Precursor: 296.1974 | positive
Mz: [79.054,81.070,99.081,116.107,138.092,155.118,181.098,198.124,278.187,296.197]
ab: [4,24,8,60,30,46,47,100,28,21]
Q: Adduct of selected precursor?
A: [M+H]+
Q: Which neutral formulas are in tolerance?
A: C15H25N3O3 (+1.8 ppm), C13H27F2N3S (+2.5 ppm), C14H30ClNO3 (-4.4 ppm), C8H22FN9O2 (+7.0 ppm); 13 CHNOPSFCl formulas within 10 ppm
Q: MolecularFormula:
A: C15H25N3O3
Q: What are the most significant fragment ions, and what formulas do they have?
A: 198.124 C9H16N3O2+; 181.098 C9H13N2O2+; 116.107 C6H14NO+
Q: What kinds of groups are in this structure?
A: alcohol; urea
Q: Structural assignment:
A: c1(C)noc(C)c1C(C)CNC(=O)NC1(CCO)CCC1
Q: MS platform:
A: Bruker timsTOF Pro 2
Q: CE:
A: 20 eV
Q: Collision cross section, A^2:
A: 164.3
